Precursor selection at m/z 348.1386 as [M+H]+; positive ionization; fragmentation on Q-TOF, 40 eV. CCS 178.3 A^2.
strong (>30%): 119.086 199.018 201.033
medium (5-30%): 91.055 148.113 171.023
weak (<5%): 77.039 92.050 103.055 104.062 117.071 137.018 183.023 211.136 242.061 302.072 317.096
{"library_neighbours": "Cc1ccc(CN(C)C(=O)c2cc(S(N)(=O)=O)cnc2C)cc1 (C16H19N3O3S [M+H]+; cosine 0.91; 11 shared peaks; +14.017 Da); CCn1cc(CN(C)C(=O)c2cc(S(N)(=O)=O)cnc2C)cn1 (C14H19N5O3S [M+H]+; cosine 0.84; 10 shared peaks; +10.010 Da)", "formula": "C17H21N3O3S", "diagnostic_ions": "91.055 = benzyl/tropylium", "name": "N-[(2,3-dimethylphenyl)methyl]-N,2-dimethyl-5-sulfamoylpyridine-3-carboxamide", "smiles": "Cc1cccc(CN(C)C(=O)c2cc(S(N)(=O)=O)cnc2C)c1C"}
